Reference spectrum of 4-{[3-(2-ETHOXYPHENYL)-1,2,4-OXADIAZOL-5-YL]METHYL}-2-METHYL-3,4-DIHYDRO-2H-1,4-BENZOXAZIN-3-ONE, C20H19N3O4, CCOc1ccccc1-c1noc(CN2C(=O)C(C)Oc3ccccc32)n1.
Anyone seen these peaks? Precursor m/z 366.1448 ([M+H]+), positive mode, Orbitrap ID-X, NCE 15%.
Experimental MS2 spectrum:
- S (over 30%): 176.0704 [C10H10NO2+]	204.0653
- M (5 to 30%): 148.0753 [C9H10NO+]
- W (up to 5%): 366.1451 [C20H20N3O4+]
